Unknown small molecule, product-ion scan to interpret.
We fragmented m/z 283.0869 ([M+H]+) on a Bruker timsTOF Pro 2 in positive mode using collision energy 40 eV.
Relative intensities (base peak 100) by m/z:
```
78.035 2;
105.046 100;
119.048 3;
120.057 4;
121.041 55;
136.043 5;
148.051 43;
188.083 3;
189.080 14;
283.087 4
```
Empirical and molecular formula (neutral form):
C11H14N4O3S
Known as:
N-{2-[3-(pyridin-4-yl)-1,2,4-oxadiazol-5-yl]propan-2-yl}methanesulfonamide
Q: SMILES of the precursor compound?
CC(C)(NS(C)(=O)=O)c1nc(-c2ccncc2)no1
